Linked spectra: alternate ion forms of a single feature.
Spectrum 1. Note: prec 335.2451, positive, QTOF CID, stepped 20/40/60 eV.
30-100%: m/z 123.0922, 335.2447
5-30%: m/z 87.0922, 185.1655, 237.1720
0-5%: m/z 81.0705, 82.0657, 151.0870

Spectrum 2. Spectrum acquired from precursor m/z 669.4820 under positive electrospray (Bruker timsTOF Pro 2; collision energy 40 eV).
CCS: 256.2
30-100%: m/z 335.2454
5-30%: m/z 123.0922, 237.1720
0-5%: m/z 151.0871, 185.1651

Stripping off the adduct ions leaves 334.2378 from 335.2451 as [M+H]+, 334.2374 from 669.4820 as [2M+H]+.
Formula	C18H30N4O2
Fragments	from the [2M+H]+ precursor, 335.2454 C18H31N4O2+; 237.1720 C12H21N4O+; 123.0922 C7H11N2+
Smiles	Cc1[nH]nc(C)c1C(C)C(=O)N1CCN(C(=O)CCC(C)C)CC1
Name	1-{4-[2-(3,5-dimethyl-1H-pyrazol-4-yl)propanoyl]piperazin-1-yl}-4-methylpentan-1-one
